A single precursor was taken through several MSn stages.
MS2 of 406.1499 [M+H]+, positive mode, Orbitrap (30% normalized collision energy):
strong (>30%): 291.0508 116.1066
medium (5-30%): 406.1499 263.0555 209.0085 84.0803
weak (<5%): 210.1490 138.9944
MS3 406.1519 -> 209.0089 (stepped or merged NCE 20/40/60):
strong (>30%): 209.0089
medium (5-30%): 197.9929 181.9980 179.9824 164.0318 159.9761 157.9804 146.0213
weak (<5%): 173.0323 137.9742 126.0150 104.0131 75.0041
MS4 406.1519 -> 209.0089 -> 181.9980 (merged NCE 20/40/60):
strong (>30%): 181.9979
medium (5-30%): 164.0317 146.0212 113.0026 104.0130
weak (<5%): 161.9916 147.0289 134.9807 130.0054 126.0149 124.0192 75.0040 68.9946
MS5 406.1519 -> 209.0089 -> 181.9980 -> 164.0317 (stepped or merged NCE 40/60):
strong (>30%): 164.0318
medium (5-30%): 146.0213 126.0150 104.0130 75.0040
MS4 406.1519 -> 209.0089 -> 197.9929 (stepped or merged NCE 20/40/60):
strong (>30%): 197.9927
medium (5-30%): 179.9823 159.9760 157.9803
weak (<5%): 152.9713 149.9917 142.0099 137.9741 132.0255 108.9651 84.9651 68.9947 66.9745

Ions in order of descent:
C18H24ClF3N3O2+ -(C11H19NO2)-> C7H5ClF3N2+ -(CHN)-> C6H4ClF3N+
Formula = C18H23ClF3N3O2
Smiles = COC1CCCN(C(=O)C2CCN(c3ncc(C(F)(F)F)cc3Cl)CC2)C1
